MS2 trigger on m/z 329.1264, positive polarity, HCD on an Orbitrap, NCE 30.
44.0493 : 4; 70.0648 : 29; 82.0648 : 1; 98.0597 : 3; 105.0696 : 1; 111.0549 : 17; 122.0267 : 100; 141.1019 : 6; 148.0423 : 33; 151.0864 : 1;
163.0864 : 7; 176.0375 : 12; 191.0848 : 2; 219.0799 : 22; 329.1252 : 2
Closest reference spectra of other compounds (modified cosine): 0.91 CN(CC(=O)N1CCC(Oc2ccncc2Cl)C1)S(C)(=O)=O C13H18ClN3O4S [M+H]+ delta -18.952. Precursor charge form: [M+H]+. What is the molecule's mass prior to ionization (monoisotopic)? 328.1205. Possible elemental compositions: C14H21N2O5P (+1.0 ppm), C12H23F2N2O2PS (+1.6 ppm), C13H20N4O4S (-4.3 ppm); 27 CHNOPSFCl formulas within 5 ppm. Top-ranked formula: C13H20N4O4S. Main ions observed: 219.0799 C8H15N2O3S+, 176.0375 C6H10NO3S+, 122.0267 C3H8NO2S+, 111.0549 C5H7N2O+, 70.0648 C4H8N+. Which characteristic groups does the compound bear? amide; sulfonamide; pyrrolidine. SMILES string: Cc1ccc(OC2CCN(C(=O)CN(C)S(C)(=O)=O)C2)nn1.
